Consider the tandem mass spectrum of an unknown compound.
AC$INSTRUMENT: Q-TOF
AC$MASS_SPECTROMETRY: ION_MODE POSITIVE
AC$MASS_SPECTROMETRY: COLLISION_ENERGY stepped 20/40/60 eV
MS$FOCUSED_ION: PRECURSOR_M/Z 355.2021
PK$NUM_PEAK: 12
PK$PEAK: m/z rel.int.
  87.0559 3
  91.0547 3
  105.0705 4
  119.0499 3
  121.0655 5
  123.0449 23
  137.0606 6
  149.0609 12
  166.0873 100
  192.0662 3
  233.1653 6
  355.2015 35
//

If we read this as [M+H]+, the neutral should be 355.2021 - 1.0073 = 354.1948 Da.
45 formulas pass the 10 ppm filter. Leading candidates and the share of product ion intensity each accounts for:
C21H26N2O3 +1.4 ppm, 100%
C18H27FN2O4 -1.9 ppm, 100%
C16H27ClN6O +3.8 ppm, 100%
C15H27N6O2P +4.3 ppm, 100%
C14H23FN8O2 +5.7 ppm, 100%
Tied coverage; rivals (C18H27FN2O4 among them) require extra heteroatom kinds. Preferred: C21H26N2O3, +1.4 ppm, RDBE 10.
Identify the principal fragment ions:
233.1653 C14H21N2O+, loss of C7H6O2
166.0873 C9H12NO2+, loss of C12H15NO
149.0609 C9H9O2+, loss of C12H18N2O
137.0606 C8H9O2+, loss of C13H18N2O
123.0449 C7H7O2+, loss of C14H20N2O
Annotated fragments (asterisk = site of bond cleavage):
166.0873 *N1CCOc2cc(O)ccc2C1
149.0609 *CCOc1cc(O)ccc1C*
Structure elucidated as Cc1ccccc1C(C)(C)CNC(=O)N1CCOc2cc(O)ccc2C1; its formula is C21H26N2O3.
